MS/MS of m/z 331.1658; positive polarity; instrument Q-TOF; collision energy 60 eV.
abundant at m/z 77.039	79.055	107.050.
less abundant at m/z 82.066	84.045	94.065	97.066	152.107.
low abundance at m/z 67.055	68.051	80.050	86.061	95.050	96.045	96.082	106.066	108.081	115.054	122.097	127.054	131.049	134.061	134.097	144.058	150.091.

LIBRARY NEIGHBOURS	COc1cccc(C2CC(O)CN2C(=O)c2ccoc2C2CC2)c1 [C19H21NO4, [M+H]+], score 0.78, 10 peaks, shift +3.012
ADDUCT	[M+H]+
FORMULA	C18H22N2O4
NAME	3-{4,5-dihydro-3H-spiro[1,4-benzoxazepine-2,4'-oxan]-4-yl}piperidine-2,6-dione
SMILES	O=C1CCC(N2Cc3ccccc3OC3(CCOCC3)C2)C(=O)N1
